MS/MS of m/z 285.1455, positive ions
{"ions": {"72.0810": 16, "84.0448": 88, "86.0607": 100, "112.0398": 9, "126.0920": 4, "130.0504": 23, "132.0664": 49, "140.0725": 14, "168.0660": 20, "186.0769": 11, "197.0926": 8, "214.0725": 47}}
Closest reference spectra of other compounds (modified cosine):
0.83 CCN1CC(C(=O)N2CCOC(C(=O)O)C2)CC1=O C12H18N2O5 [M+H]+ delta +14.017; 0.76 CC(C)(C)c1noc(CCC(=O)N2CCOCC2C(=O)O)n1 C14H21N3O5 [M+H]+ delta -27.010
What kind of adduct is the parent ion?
[M+H]+
Based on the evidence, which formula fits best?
C13H20N2O5
Loss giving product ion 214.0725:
C4H9N
SMILES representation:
CC(C)N1CC(C(=O)N2CCOCC2C(=O)O)CC1=O
So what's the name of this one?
4-[5-oxo-1-(propan-2-yl)pyrrolidine-3-carbonyl]morpholine-3-carboxylic acid
MS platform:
Bruker timsTOF Pro 2
Energy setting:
40 eV
Collision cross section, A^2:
163.0
